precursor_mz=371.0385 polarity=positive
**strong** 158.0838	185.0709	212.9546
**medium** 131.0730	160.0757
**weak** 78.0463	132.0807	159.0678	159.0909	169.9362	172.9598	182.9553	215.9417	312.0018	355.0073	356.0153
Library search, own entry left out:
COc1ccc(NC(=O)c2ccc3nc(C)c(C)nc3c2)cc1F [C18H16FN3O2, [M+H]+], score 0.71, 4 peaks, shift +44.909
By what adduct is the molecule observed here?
[M+H]+
Neutral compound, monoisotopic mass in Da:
370.0317
Which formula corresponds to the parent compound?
C18H15BrN2O2
Formula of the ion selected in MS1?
C18H16BrN2O2+
Major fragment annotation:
212.9546 C8H6BrO2+; 185.0709 C11H9N2O+; 158.0838 C10H10N2+
Functional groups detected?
amide; methoxy; benzene ring; pyridine; aryl bromide
Any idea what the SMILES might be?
c1ccc2nc(C)ccc2c1NC(=O)c1cc(Br)ccc1OC
Any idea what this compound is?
5-bromo-2-methoxy-N-(2-methylquinolin-5-yl)benzamide
Instrument:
Orbitrap ID-X
Energy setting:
60% (normalized)
